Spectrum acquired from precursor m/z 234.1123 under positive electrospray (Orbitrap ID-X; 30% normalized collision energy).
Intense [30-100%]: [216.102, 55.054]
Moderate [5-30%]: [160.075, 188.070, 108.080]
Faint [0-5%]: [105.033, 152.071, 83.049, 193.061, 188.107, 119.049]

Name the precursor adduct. [M+H]+. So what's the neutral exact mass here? 233.1052. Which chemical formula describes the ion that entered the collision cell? C13H16NO3+. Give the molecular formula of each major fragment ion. 216.102 C13H14NO2+, 188.070 C11H10NO2+, 160.075 C10H10NO+, 108.080 C7H10N+, 55.054 C4H7+. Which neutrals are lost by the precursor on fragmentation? H2O (water) to 216.102; C3H6O2 (C3H6O2 (methyl acetate or propionic acid)) to 160.075. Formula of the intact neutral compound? C13H15NO3. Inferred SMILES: Cc1ccc(C(=O)O)cc1NC(=O)C1CCC1. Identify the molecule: 3-[(cyclobutylcarbonyl)amino]-4-methylbenzoic acid.
